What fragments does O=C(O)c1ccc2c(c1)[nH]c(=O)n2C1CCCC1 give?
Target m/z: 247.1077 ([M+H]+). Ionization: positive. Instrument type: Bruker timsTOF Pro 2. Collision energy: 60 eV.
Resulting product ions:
78.0353 17
80.0507 100
92.0503 25
93.0576 27
96.0456 29
105.0453 57
107.0608 48
133.0403 68
Collision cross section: 157.3
